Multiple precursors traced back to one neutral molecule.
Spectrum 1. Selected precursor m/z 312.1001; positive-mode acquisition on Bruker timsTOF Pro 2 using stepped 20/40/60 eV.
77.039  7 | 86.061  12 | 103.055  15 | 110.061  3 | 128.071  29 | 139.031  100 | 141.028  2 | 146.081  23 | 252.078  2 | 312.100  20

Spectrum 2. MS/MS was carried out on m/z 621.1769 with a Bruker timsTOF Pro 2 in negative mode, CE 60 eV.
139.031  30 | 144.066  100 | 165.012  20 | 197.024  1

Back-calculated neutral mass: 311.0928 from 312.1001 as [M+H]+, 311.0921 from 621.1769 as [2M-H]-.
- Assigned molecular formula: C15H18ClNO4
- Top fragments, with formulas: from the [M+H]+ precursor, 146.081 C6H12NO3+; 139.031 C8H8Cl+; 128.071 C6H10NO2+; 103.055 C8H7+; 86.061 C4H8NO+
- Best-matching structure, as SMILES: Cc1cccc(Cl)c1CC(=O)N1CCOC(CC(=O)O)C1
